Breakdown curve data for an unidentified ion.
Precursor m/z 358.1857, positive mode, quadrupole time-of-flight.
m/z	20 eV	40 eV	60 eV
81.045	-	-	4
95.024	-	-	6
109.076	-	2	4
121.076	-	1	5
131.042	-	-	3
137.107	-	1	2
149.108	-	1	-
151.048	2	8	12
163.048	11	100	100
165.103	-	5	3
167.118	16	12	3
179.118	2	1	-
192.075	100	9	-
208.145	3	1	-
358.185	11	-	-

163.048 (C6H6F3N2+) becomes the base peak at high energy, while 192.075 (C7H9F3N3+) holds that role at low energy.
1. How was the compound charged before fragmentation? [M+H]+
2. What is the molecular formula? C16H22F3N5O
3. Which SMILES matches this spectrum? CCn1nccc1C1OCCC1CNCc1nccn1CC(F)(F)F
